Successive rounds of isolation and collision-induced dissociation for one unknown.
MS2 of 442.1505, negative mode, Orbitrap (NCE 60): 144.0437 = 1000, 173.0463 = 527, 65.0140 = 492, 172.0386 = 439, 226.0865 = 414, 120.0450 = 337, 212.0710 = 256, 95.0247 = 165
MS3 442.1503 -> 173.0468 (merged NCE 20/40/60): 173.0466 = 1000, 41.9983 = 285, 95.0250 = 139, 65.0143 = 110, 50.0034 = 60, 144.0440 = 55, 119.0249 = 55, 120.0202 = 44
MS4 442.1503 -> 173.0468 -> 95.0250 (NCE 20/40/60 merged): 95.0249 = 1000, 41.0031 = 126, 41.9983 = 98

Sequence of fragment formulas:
C24H20N5O4- -(C16H15NO3)-> C8H5N4O- -(C4H2N2)-> C4H3N2O-
ADDUCT: [M-H]-
FORMULA: C24H21N5O4
SMILES: COc1ccc(C(NC(=O)c2cnc(-c3cccnn3)[nH]c2=O)c2ccc(OC)cc2)cc1
